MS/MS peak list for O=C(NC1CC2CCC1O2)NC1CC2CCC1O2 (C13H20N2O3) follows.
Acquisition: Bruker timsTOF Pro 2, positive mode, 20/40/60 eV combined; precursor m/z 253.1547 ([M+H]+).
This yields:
- >30%: 114.0917
- 5-30%: 77.0387 79.0543 96.0809 97.0649 253.1555
- <5%: 68.0497 72.0445
Collision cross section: 154.3
